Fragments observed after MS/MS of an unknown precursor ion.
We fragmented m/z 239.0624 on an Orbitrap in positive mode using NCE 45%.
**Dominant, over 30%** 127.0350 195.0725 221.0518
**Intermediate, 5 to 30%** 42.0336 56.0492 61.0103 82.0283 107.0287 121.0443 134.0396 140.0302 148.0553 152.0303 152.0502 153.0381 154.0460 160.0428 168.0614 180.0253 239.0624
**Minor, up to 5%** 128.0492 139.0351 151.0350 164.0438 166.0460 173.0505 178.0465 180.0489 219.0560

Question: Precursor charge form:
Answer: [M+H]+
Question: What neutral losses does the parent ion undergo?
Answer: H2O (water) to 221.0518, CO2 (carbon dioxide) to 195.0725
Question: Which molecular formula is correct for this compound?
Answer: C11H8F2N2O2
Question: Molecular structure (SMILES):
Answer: Cn1cc(C(=O)O)c(-c2ccc(F)cc2F)n1
